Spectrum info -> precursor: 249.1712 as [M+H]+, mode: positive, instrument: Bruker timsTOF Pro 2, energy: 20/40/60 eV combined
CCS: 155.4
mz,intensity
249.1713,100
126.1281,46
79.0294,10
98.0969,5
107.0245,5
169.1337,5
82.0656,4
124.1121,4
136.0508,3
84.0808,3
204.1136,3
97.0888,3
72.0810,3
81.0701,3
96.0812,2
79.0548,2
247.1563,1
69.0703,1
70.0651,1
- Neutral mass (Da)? 248.1637
- What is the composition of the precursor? C13H21N4O+
- what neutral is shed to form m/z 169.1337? C4H4N2
- Diagnostic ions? 84.0808 = tetrahydropyridinium (piperidine type)
- Candidate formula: C13H20N4O
- Deduced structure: CCN1CCC(CNC(=O)c2cnccn2)CC1
